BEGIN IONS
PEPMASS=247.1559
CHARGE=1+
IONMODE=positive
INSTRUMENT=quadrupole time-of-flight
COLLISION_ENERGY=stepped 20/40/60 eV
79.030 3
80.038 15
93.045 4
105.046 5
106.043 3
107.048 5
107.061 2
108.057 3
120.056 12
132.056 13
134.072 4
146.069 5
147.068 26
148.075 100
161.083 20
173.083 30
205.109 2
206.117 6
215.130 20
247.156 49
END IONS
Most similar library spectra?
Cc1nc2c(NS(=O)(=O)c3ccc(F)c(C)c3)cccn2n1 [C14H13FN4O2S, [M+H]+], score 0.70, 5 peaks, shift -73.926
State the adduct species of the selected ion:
[M+H]+
Which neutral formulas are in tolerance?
C13H18N4O (+2.3 ppm), C12H23ClN2O (-5.1 ppm), C8H18F4N4 (+7.6 ppm); 7 CHNOPSFCl formulas within 10 ppm
Which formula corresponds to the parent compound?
C13H18N4O
Major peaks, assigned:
215.130 C12H15N4+, 173.083 C9H9N4+, 161.083 C8H9N4+, 147.068 C7H7N4+, 132.056 C7H6N3+
Which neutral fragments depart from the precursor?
CH4O (methanol) to 215.130
Canonical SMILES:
C=CCN(CCOC)c1nccn2nc(C)cc12
